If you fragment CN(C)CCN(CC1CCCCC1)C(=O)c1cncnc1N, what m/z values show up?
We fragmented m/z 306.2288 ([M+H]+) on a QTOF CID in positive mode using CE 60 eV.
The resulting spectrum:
67.030 (0.04), 68.014 (0.15), 72.082 (0.10), 77.014 (0.03), 94.040 (0.38), 95.024 (0.49), 97.040 (0.02), 104.025 (0.03), 121.051 (1.00), 122.036 (0.83), 138.067 (0.57), 165.078 (0.37)
